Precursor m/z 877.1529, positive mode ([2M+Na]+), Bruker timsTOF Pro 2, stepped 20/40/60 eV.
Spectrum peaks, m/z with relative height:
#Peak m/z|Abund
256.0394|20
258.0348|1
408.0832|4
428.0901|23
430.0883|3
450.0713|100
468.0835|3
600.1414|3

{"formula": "C18H16F3N3O4S", "groups": "sulfonamide, benzene ring, pyrimidine, trifluoromethyl", "smiles": "CC(c1cccc(C(F)(F)F)c1)N(C)S(=O)(=O)c1ccc2[nH]c(=O)[nH]c(=O)c2c1"}
